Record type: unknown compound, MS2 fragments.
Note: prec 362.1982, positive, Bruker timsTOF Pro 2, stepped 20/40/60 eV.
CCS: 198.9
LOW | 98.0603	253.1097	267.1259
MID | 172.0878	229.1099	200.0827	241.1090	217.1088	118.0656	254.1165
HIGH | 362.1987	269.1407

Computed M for [M+H]+: 362.1982 - 1.0073 = 361.1909
Q: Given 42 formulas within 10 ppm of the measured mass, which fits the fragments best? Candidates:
C18H24FN5O2 -1.3 ppm, 96%
C21H23N5O +1.8 ppm, 100%
C19H28N3O2P -2.7 ppm, 81%
C20H27NO5 +5.5 ppm, 94%
C18H27N5OS -7.5 ppm, 94%
Record: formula C21H23N5O; mass accuracy +1.8 ppm; RDBE 13; chosen by fragment support.
Fragment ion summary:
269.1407 C15H17N4O+, loss of C6H7N
241.1090 C13H13N4O+, loss of C8H11N
229.1099 C12H13N4O+, loss of C9H11N
217.1088 C11H13N4O+, loss of C10H11N
200.0827 C11H10N3O+, loss of C10H14N2
172.0878 C10H10N3+, loss of C11H14N2O
118.0656 C8H8N+, loss of C13H16N4O
We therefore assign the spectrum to CCc1cc(=O)[nH]c(-c2ccc(N3CCC(Nc4ccccc4)C3)nc2)n1, a compound of formula C21H23N5O.
